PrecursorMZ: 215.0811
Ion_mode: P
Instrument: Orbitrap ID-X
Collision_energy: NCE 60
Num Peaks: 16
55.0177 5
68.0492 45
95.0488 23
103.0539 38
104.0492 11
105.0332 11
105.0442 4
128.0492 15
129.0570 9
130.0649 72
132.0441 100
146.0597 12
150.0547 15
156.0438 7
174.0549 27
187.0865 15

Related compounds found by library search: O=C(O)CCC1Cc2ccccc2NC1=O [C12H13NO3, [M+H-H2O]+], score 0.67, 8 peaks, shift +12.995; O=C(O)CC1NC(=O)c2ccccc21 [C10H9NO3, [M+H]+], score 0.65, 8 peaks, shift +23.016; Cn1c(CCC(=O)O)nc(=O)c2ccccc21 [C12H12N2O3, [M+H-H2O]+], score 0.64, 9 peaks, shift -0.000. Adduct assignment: [M+H-H2O]+. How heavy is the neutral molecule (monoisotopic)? 232.0848. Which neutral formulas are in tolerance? C10H14F2N2S (-0.8 ppm), C8H16F3O2P (+1.7 ppm), C12H12N2O3 (-1.7 ppm), C6H13N6O2P (+2.7 ppm); 7 CHNOPSFCl formulas within 5 ppm. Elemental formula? C12H12N2O3. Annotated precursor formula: C12H11N2O2+. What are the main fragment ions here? 187.0865 C11H11N2O+; 156.0438 C10H6NO+; 55.0177 C3H3O+. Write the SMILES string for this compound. Cn1c(CCC(=O)O)nc2ccccc2c1=O.
